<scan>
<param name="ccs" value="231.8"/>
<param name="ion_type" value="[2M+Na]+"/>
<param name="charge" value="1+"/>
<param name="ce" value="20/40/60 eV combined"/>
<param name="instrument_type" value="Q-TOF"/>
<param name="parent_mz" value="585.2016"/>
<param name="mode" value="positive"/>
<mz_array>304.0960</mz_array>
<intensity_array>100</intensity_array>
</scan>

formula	C14H16FNO4
